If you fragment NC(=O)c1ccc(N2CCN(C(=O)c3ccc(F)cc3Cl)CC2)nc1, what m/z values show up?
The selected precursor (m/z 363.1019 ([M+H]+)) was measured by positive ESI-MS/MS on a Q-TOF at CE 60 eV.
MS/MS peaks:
strong, > 30 %: [128.991 / 156.986]
medium, 5–30 %: [108.985]
weak, ≤ 5 %: [74.016]
